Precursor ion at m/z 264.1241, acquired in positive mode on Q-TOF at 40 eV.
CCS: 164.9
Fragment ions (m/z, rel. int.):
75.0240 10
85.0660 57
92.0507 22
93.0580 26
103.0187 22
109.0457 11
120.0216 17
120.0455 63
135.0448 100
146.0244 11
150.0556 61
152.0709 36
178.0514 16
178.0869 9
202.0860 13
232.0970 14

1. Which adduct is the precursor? [M+H]+
2. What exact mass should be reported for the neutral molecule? 263.1158
3. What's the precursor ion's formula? C14H18NO4+
4. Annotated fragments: 152.0709 C8H10NO2+, 150.0556 C8H8NO2+, 135.0448 C8H7O2+, 120.0455 C7H6NO+, 85.0660 C5H9O+
5. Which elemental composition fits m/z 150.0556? C8H8NO2+
6. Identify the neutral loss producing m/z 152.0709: C6H8O2
7. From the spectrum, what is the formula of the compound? C14H17NO4
8. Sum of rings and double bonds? 7
9. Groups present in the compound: ester; amide; methoxy; benzene ring
10. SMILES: COC(=O)c1cccc(NC(=O)C2CCOCC2)c1
11. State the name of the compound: methyl 3-(oxane-4-amido)benzoate
